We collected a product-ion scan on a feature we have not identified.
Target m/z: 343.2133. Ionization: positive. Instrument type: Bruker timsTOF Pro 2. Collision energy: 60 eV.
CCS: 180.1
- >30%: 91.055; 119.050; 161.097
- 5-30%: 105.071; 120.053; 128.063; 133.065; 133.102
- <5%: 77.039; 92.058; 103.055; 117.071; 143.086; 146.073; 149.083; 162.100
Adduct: [M+H]+
Precursor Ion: C19H27N4O2+
Fragments: 161.097 C11H13O+; 133.065 C9H9O+; 119.050 C8H7O+; 105.071 C8H9+; 91.055 C7H7+
Formula: C19H26N4O2
Rdbe: 9
Smiles: COC1CC(c2nc(C)n[nH]2)N(Cc2cccc3c2OC(C)(C)C3)C1
